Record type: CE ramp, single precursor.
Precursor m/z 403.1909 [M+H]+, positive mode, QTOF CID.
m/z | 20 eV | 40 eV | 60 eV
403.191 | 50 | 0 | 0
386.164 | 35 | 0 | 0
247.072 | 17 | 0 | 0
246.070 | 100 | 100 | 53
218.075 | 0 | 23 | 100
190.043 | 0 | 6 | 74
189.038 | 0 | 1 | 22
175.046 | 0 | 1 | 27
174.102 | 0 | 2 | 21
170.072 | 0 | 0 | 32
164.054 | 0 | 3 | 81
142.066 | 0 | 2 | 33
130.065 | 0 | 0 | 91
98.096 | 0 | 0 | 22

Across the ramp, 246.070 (C12H12N3OS+) is the base peak at the low end and 218.075 (C11H12N3S+) at the high end.
FRAGMENTS	386.164 C19H24N5O2S+; 246.070 C12H12N3OS+; 218.075 C11H12N3S+; 190.043 C9H8N3S+; 174.102 C10H12N3+; 170.072 C10H8N3+; 98.096 C6H12N+
FORMULA	C19H26N6O2S
SMILES	CCc1ccccc1-n1cnnc1SCC(=O)N1CCCC(CNC(N)=O)C1
